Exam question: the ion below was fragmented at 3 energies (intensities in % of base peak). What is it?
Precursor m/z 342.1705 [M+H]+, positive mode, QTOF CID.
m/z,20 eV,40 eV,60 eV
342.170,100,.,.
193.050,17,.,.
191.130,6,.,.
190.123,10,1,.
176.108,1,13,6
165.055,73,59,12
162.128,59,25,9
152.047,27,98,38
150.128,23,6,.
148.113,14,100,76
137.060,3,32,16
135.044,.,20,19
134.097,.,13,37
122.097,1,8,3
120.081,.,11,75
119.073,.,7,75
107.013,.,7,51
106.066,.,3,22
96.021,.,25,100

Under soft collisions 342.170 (C20H24NO4+) leads; under hard collisions 96.021 (C5H4O2+) leads.
Question: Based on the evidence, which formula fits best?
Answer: C20H23NO4
Question: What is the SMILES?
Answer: CCc1cccc(CC)c1NC(=O)COc1ccc2c(c1)OCCO2
Question: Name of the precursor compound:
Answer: N-(2,6-diethylphenyl)-2-(2,3-dihydro-1,4-benzodioxin-6-yloxy)acetamide
